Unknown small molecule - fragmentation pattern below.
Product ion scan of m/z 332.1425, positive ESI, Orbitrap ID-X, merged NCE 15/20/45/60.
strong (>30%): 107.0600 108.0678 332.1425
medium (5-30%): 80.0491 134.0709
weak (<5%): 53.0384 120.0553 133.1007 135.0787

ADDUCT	[M+H]+
PRECURSOR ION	C17H22N3O2S+
FORMULA	C17H21N3O2S
GROUPS	sulfonamide; benzene ring; pyrimidine
SMILES	Cc1cc(C)c(C)c(S(=O)(=O)N2CCc3ncncc3C2)c1C
